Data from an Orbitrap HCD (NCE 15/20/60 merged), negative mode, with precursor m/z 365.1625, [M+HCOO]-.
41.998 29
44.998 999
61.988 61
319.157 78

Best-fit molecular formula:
C19H20N4O
Annotated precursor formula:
C20H21N4O3-
Interpreted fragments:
319.157 C19H19N4O-
Are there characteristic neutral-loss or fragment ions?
41.998 = cyanate
Deduced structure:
O=C(NCc1cnn2c1CCCC2)c1ccc(-n2cccc2)cc1
